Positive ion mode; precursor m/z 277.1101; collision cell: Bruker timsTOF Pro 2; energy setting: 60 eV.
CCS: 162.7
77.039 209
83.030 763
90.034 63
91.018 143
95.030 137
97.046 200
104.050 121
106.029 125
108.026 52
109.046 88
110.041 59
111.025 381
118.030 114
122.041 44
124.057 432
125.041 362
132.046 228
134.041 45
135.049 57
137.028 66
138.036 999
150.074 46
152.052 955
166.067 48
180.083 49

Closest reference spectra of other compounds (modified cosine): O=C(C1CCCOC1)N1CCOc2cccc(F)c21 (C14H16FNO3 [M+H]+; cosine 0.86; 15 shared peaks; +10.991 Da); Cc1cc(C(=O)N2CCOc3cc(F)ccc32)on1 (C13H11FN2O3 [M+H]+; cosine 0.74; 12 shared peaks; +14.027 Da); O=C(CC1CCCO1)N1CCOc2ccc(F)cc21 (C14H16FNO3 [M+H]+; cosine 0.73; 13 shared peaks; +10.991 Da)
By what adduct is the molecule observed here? [M+H]+
Monoisotopic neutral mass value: 276.1023
Formula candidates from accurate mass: C15H17ClN2O (-0.4 ppm), C13H13FN4O2 (+2.1 ppm), C10H17ClF4N2 (+4.3 ppm), C8H14ClFN8 (+5.2 ppm), C8H16N6O3S (+8.6 ppm); 26 CHNOPSFCl formulas within 10 ppm
What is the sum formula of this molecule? C13H13FN4O2
Rings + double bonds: 9
Top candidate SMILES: O=C(CCn1ccnn1)N1CCOc2cccc(F)c21
Any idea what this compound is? 1-(5-fluoro-3,4-dihydro-2H-1,4-benzoxazin-4-yl)-3-(1H-1,2,3-triazol-1-yl)propan-1-one
